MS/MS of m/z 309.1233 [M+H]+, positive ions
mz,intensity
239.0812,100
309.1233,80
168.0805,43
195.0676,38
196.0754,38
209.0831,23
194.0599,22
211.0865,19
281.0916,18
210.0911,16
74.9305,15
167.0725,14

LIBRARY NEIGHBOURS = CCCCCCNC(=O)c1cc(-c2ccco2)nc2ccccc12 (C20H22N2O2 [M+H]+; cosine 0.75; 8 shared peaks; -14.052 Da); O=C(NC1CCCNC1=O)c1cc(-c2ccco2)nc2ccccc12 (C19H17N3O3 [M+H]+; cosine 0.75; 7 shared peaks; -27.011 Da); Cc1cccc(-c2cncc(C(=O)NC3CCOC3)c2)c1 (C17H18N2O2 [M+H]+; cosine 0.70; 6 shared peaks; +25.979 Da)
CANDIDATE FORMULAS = C18H16N2O3 (-0.2 ppm), C16H18F2N2S (+0.5 ppm), C12H21ClF4O2 (-1.9 ppm), C13H16F4N2O2 (+4.0 ppm); 23 CHNOPSFCl formulas within 5 ppm
FORMULA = C18H16N2O3
SMILES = O=C(NC1CCOC1)c1cc(-c2ccco2)nc2ccccc12
INSTRUMENT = Orbitrap ID-X
COLLISION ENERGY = NCE 45
